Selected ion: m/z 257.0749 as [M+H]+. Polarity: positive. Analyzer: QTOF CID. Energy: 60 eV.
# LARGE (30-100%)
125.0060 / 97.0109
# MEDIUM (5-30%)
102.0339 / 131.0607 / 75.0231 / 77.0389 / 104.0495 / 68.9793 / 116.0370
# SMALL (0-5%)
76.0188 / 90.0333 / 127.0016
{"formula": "C14H12N2OS", "smiles": "Cc1ccc(C(=O)N(C)c2cccc(C#N)c2)s1"}
